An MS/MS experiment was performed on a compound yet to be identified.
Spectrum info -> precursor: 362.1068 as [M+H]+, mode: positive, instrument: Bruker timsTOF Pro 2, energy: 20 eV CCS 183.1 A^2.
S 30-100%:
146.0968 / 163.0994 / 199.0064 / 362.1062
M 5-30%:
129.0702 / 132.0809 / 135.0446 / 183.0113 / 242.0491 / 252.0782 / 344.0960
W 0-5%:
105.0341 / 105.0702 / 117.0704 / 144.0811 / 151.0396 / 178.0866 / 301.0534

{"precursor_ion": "C18H20NO5S+", "neutral_losses": "H2O (water) to 344.0960", "formula": "C18H19NO5S", "rdbe": "10", "smiles": "O=S(=O)(c1ccc2c(c1)OCCO2)N1CCOC(c2ccccc2)C1"}
